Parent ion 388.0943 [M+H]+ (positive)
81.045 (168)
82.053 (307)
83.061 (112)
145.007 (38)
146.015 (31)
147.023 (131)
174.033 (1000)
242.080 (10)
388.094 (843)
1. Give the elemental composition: C16H16F3N3O3S
2. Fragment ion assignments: 174.033 C5H8N3O2S+; 83.061 C4H7N2+; 82.053 C4H6N2+
3. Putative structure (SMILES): Cn1nccc1S(=O)(=O)N1CC=C(c2cccc(OC(F)(F)F)c2)CC1
4. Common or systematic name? 1-[(1-methyl-1H-pyrazol-5-yl)sulfonyl]-4-[3-(trifluoromethoxy)phenyl]-1,2,3,6-tetrahydropyridine
5. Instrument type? Bruker timsTOF Pro 2
6. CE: 20/40/60 eV combined
7. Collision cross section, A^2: 184.1
